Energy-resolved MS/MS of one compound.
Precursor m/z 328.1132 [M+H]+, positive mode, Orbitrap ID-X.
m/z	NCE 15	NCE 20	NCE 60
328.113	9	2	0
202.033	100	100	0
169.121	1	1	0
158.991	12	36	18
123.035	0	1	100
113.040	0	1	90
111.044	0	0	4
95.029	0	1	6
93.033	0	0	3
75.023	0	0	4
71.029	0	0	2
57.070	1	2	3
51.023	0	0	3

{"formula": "C14H18FN3O3S", "smiles": "CN(Cc1noc(C(C)(C)C)n1)S(=O)(=O)c1ccc(F)cc1"}
